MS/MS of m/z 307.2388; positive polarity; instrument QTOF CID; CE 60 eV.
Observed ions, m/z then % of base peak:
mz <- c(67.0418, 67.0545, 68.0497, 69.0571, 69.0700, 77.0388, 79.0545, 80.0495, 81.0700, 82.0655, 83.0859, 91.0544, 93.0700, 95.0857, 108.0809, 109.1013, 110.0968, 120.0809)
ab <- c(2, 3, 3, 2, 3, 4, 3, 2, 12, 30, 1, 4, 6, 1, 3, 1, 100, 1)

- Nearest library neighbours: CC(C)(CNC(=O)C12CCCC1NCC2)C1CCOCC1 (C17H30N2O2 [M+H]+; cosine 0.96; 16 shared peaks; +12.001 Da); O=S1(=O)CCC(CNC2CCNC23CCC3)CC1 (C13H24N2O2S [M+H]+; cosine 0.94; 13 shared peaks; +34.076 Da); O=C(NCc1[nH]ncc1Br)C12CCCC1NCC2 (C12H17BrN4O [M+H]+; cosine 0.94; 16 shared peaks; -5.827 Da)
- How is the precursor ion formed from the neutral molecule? [M+H]+
- Best-fit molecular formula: C18H30N2O2
- Precursor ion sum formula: C18H31N2O2+
- Count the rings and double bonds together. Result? 5
- Please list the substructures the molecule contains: amide, secondary amine, pyrrolidine
- Resolved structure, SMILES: O=C(NC1CCC2(CCOCC2)CC1)C12CCCC1NCC2
